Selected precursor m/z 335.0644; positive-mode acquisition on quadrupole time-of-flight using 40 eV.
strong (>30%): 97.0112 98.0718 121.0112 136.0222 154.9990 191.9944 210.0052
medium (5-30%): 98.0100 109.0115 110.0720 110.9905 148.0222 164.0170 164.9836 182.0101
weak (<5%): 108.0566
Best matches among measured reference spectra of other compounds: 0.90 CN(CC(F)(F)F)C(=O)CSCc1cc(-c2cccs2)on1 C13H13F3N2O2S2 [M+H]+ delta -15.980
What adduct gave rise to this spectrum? [M+H]+
Possible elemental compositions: C12H15ClN2O7 (+1.0 ppm), C14H14N4O2S2 (+3.9 ppm), C8H17Cl2FN6OS (+7.7 ppm), C15H17Cl2FO3 (+9.7 ppm); 109 CHNOPSFCl formulas within 10 ppm
Elemental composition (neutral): C14H14N4O2S2
Tentative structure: Cc1cc(NC(=O)CSCc2cc(-c3cccs3)on2)[nH]n1
